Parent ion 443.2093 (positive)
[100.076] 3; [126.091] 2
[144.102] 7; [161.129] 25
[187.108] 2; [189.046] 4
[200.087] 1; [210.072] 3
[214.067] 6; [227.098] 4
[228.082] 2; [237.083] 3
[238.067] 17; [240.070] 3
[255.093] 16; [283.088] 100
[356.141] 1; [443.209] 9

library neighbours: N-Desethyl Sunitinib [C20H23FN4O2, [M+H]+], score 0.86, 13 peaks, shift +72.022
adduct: [M+H]+
formula: C23H27FN4O4
precursor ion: C23H28FN4O4+
fragments: 283.088 C16H12FN2O2+, 255.093 C15H12FN2O+, 238.067 C15H9FNO+, 161.129 C7H17N2O2+, 144.102 C7H14NO2+
diagnostic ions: 100.076 = methylene-morpholinium
smiles: Cc1[nH]c(C=C2C(=O)Nc3ccc(F)cc32)c(C)c1C(=O)NCC(O)CN1CCOCC1
instrument: Orbitrap ID-X
collision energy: stepped or merged NCE 20/30/60
